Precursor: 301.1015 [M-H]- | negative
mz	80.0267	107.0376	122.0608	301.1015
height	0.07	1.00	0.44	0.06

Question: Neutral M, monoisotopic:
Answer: 302.1089
Question: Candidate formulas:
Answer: C16H18N2O2S (-0.4 ppm), C14H12F2N6 (-1.2 ppm), C14H20FO4P (+1.5 ppm), C11H18F4N2OS (+3.9 ppm), C18H19ClO2 (+4.7 ppm); 24 CHNOPSFCl formulas within 5 ppm
Question: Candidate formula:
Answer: C16H18N2O2S
Question: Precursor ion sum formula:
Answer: C16H17N2O2S-
Question: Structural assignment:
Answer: COc1cccc(NC(=O)NCC2(c3cccs3)CC2)c1
Question: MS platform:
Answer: Orbitrap ID-X, MSn scans merged into one pseudo-MS2
Question: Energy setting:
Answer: stepped or merged NCE 15/20/40/60
